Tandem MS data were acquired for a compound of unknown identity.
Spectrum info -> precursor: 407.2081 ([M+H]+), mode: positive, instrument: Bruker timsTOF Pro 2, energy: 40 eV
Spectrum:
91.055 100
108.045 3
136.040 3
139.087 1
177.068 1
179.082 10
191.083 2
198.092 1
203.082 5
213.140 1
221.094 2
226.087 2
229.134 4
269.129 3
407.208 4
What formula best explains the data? C23H26N4O3
Which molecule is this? 6-[3-(1-benzyl-3,5-dimethyl-1H-pyrazol-4-yl)morpholine-4-carbonyl]-1-methyl-1,2-dihydropyridin-2-one
Top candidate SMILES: Cc1nn(Cc2ccccc2)c(C)c1C1COCCN1C(=O)c1cccc(=O)n1C
